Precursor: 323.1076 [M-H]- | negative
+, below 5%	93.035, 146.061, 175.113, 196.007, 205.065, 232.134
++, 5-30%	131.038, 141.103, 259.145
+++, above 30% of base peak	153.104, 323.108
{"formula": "C15H20N2O4S", "fragments": "141.103 C7H13N2O-", "smiles": "c1(S(=O)(=O)NC(CC(C)C)C(=O)NC)cc2ccccc2o1", "name": "2-(1-benzofuran-2-sulfonamido)-N,4-dimethylpentanamide", "instrument": "Bruker timsTOF Pro 2", "collision_energy": "20 eV", "ccs": "174.3"}
